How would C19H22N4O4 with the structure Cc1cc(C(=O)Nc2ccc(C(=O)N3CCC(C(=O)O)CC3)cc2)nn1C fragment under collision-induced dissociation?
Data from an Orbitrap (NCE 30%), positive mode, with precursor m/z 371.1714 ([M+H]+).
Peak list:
120.0441 148 "C7H6NO+" | 121.0281 73 "C7H5O2+" | 123.0551 260 "C6H7N2O+" | 141.0656 768 | 242.0926 1000 "C13H12N3O2+"
